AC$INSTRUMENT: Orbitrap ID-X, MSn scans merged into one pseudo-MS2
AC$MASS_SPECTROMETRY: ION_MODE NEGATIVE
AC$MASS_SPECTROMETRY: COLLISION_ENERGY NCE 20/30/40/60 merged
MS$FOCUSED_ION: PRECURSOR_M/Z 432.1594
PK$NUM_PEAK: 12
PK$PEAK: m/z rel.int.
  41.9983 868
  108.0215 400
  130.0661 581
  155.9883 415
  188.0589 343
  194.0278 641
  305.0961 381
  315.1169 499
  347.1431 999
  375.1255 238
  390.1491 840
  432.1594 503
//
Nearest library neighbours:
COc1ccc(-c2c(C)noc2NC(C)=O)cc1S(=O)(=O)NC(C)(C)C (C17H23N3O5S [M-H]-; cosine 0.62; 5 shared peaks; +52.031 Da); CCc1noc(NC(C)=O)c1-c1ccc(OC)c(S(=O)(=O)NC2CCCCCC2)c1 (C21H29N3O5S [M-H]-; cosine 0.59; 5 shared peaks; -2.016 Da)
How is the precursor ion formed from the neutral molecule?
[M-H]-
Deduce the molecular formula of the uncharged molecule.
C21H27N3O5S
Which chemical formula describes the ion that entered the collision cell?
C21H26N3O5S-
MS2 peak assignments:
390.1491 C19H24N3O4S-, 347.1431 C18H23N2O3S-, 41.9983 CNO-
Can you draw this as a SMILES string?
COc1ccc(-c2c(C)noc2NC(C)=O)cc1S(=O)(=O)NCCC1=CCCCC1
Assigned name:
N-[4-(3-{[2-(CYCLOHEX-1-EN-1-YL)ETHYL]SULFAMOYL}-4-METHOXYPHENYL)-3-METHYL-1,2-OXAZOL-5-YL]ACETAMIDE
